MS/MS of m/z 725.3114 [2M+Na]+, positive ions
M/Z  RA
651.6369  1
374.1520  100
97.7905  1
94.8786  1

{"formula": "C17H25N3O3S", "instrument": "Bruker timsTOF Pro 2", "collision_energy": "20 eV", "ccs": "266.4"}
